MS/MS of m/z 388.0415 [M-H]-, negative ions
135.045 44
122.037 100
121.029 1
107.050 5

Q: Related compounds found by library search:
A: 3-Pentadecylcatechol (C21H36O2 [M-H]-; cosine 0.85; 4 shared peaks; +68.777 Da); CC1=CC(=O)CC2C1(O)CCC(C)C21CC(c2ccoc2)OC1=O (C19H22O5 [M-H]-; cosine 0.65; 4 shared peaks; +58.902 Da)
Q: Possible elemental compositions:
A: C19H16ClNO4S (-0.2 ppm), C13H15ClF3NO7 (-0.4 ppm), C11H15Cl2F2N5O4 (+4.8 ppm); 93 CHNOPSFCl formulas within 5 ppm
Q: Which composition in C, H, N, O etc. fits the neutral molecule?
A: C19H16ClNO4S
Q: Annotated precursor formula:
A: C19H15ClNO4S-
Q: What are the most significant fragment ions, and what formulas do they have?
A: 135.045 C8H7O2-, 107.050 C7H7O-
Q: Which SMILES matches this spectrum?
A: Cc1cc(OCc2nc(-c3ccccc3Cl)cs2)ccc1OCC(=O)O
Q: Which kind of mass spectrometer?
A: Orbitrap ID-X
Q: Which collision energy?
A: NCE 60
